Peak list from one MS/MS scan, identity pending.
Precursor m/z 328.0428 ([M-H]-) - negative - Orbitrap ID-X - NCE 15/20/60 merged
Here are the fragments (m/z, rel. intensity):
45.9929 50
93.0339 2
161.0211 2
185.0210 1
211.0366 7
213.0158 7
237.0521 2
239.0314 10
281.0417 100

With [M-H]- as the ion type, we get M = 328.0428 + 1.0073 = 329.0501.
Formula: C14H10F3NO5, -3.1 ppm, RDBE 9 (one of 40 candidates at 5 ppm).
Interpreting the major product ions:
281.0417 C14H8F3O3-, loss of HNO2
239.0314 C12H6F3O2-, loss of C2H3NO3
45.9929 NO2-, loss of C14H9F3O3
Q: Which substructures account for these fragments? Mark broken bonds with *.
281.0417 *c1cc(C(F)(F)F)ccc1C(=O)C1C(=O)CCCC1=O
What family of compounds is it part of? Organooxygen compounds / Carbonyl compounds
The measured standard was Nitisinone (C14H10F3NO5), SMILES O=C1CCCC(=O)C1C(=O)c1ccc(C(F)(F)F)cc1[N+](=O)[O-].
